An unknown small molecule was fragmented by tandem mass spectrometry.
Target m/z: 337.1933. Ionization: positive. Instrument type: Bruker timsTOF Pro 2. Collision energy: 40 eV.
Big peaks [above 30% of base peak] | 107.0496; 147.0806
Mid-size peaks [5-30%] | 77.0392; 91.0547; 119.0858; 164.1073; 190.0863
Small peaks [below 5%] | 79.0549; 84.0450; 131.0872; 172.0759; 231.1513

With [M+H]+ as the ion type, we get M = 337.1933 - 1.0073 = 336.1860.
formula_candidates=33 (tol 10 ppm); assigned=C18H25FN2O3; error=+3.3 ppm; rdbe=7
Breaking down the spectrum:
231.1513 C11H20FN2O2+, loss of C7H6O
190.0863 C11H12NO2+, loss of C7H14FNO
164.1073 C10H14NO+, loss of C8H12FNO2
147.0806 C10H11O+, loss of C8H15FN2O2
119.0858 C9H11+, loss of C9H15FN2O3
107.0496 C7H7O+, loss of C11H19FN2O2
91.0547 C7H7+, loss of C11H19FN2O3; benzyl/tropylium
Candidate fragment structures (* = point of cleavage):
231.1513 *C(C)CN(*)C(=O)NCC1(CF)CCOCC1
190.0863 *C(=O)N1Cc2ccccc2OC(C)C1
164.1073 *N1Cc2ccccc2OC(C)C1
147.0806 *Cc1ccccc1OC(C)C*
Best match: CC1CN(C(=O)NCC2(CF)CCOCC2)Cc2ccccc2O1 [C18H25FN2O3]
